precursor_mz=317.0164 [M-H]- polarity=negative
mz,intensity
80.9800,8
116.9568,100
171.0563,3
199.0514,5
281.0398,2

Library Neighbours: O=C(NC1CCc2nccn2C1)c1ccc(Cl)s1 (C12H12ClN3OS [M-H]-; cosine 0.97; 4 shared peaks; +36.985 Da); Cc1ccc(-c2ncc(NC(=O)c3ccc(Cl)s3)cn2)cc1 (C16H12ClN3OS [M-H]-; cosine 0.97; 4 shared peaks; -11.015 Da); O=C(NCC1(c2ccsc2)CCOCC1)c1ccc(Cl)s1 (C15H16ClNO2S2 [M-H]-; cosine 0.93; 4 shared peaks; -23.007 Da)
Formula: C15H11ClN2O2S
Precursor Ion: C15H10ClN2O2S-
Fragments: 199.0514 C11H7N2O2-; 116.9568 C4H2ClS-; 80.9800 C4HS-
Smiles: o1ccc(-c2cncc(CNC(=O)c3ccc(Cl)s3)c2)c1
Instrument: Orbitrap ID-X
Collision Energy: NCE 30%
